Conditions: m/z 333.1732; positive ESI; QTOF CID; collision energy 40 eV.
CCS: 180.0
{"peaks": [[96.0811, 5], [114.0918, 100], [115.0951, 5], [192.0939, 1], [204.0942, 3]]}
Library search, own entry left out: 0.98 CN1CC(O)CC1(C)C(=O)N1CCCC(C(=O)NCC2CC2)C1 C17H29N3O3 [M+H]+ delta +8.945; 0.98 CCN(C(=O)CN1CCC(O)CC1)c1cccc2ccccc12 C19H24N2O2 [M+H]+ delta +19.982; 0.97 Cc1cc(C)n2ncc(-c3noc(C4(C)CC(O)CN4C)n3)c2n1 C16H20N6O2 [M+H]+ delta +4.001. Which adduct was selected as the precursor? [M+H]+. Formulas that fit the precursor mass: C18H25N2O2P (+1.7 ppm), C17H21FN4O2 (+3.2 ppm), C10H18F2N10O (+7.9 ppm); 39 CHNOPSFCl formulas within 10 ppm. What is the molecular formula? C17H21FN4O2. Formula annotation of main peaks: 114.0918 C6H12NO+; 96.0811 C6H10N+. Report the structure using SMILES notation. Cc1cc(NC(=O)CN2CCC(O)CC2)n(-c2ccc(F)cc2)n1. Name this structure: N-[1-(4-fluorophenyl)-3-methyl-1H-pyrazol-5-yl]-2-(4-hydroxypiperidin-1-yl)acetamide.
